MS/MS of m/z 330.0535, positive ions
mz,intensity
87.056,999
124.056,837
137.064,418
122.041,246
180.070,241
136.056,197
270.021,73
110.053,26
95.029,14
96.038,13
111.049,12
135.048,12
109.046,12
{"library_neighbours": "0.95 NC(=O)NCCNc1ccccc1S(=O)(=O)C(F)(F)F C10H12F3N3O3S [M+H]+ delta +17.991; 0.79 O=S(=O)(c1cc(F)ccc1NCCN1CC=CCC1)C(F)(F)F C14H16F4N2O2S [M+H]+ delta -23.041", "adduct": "[M+H]+", "neutral_mass": "329.0457", "formula": "C10H11F4N3O3S", "smiles": "NC(=O)NCCNc1ccc(F)cc1S(=O)(=O)C(F)(F)F", "instrument": "Bruker timsTOF Pro 2", "collision_energy": "40 eV", "ccs": "160.8"}
